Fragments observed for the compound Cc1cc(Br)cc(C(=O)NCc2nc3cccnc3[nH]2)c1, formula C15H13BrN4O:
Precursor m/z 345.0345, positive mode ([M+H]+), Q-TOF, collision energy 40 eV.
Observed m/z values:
m/e;Rel. Int. %;label
90.0466;3;C7H6+
105.0454;10;
132.0560;100;C7H6N3+
148.0754;3;C9H10NO+
168.9651;32;C7H6Br+
196.9601;70;C8H6BrO+
